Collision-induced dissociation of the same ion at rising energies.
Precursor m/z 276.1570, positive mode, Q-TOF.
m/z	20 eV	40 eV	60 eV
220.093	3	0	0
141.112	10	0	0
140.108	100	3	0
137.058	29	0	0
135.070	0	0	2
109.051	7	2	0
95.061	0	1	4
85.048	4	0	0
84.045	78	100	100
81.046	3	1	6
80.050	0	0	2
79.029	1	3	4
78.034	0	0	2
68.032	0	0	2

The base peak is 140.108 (C8H14NO+) when the collision energy is low and 84.045 (C4H6NO+) when it is high.
adduct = [M+H]+
fragments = 140.108 C8H14NO+, 137.058 C4H5N6+, 84.045 C4H6NO+
formula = C12H17N7O
smiles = c1cc(NC2CC(=O)N(C(C)(C)C)C2)nn2nnnc12
name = 1-tert-butyl-4-({[1,2,3,4]tetrazolo[1,5-b]pyridazin-6-yl}amino)pyrrolidin-2-one
